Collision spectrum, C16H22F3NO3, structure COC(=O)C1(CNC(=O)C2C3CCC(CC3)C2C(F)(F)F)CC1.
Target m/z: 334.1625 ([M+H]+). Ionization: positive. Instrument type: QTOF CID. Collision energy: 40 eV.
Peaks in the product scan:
over 30% | 135.0419,177.0889
5 to 30% | 98.0603,113.0602,115.0357,137.0764,157.0828,302.1365
up to 5% | 149.0580,205.0842
Collision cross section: 173.3
